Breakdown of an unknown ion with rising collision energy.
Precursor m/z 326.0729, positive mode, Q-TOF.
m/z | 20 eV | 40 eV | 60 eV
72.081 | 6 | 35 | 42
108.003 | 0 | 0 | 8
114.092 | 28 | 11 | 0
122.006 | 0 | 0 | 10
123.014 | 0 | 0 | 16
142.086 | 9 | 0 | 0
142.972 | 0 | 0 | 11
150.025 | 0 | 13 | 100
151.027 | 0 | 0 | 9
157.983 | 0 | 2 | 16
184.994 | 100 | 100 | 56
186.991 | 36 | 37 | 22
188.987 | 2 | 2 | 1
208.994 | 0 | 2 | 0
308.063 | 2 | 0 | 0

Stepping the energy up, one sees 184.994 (C7H6ClN2S+) lose its lead to 150.025 (C7H6N2S+).
ADDUCT	[M+H]+
FORMULA	C14H16ClN3O2S
SMILES	CC(=O)NC(C(=O)Nc1nc2cc(Cl)ccc2s1)C(C)C
